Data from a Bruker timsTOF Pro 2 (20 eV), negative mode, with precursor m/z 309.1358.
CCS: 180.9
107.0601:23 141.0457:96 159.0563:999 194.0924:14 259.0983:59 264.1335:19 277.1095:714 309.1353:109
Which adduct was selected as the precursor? [M-H]-
Neutral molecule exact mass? 310.1430
Which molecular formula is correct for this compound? C17H18N4O2
What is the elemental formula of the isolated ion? C17H17N4O2-
Sum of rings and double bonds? 11
Candidate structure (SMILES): COC1CC(c2ncc[nH]2)N(C(=O)c2cccc3cc[nH]c23)C1
